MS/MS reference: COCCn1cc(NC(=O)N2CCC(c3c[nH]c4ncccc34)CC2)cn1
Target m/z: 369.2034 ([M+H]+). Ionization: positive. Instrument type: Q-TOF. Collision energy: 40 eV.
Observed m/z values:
"168.077","1000" "C7H10N3O2+" | "136.051","573" "C6H6N3O+" | "202.134","546" "C12H16N3+" | "119.061","260" "C7H7N2+" | "84.081","233" "C5H10N+" | "200.082","181" "C11H10N3O+" | "121.076","141"
